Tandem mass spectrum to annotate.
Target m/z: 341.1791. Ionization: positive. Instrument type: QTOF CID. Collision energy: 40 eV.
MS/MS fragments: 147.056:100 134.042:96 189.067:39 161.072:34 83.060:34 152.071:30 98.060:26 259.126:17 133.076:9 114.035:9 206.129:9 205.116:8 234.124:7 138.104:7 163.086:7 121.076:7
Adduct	[M+H]+
Formula	C16H22F2N4O2
Groups	amide; lactam; pyrrolidine; pyrazole
Smiles	CCN1C(=O)CCC(C(=O)N2CCC(F)(F)C2)C1c1ccnn1C
